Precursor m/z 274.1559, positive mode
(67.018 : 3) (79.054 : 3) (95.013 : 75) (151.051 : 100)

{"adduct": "[M+H]+", "neutral_mass": "273.1477", "formula": "C15H19N3O2", "rdbe": "8", "smiles": "CCn1nc(C(=O)N2CC3CC=CCC3C2)ccc1=O", "instrument": "Bruker timsTOF Pro 2", "collision_energy": "40 eV", "ccs": "164.8"}
